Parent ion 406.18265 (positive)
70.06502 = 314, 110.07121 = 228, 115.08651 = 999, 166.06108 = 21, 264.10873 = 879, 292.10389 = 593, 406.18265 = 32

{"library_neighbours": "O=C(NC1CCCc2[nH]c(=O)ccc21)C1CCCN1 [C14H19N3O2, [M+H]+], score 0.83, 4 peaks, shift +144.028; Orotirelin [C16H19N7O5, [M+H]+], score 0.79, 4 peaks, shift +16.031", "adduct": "[M+H]+", "neutral_mass": "405.1761", "candidate_formulas": "C17H23N7O5 (-1.7 ppm), C17H35Cl2FNO2P (-3.1 ppm), C17H34ClF2NOS2 (+3.8 ppm), C16H34F2NO2PS2 (+4.2 ppm); 56 CHNOPSFCl formulas within 5 ppm", "formula": "C17H23N7O5", "name": "Taltirelin", "smiles": "CN1C(=O)CC(C(=O)NC(Cc2cnc[nH]2)C(=O)N2CCCC2C(N)=O)NC1=O", "instrument": "Orbitrap ID-X", "collision_energy": "NCE 30"}
